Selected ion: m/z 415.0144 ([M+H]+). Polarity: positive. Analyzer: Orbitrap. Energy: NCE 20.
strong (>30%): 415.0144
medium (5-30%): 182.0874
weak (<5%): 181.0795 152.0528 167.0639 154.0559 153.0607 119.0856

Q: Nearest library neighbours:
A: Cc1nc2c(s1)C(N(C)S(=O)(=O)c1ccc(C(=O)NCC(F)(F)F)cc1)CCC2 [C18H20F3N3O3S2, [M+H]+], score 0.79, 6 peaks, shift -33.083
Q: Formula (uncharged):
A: C16H19BrN2O2S2
Q: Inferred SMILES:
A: Cc1ccc(Br)c(S(=O)(=O)N(C)C2CCCc3nc(C)sc32)c1
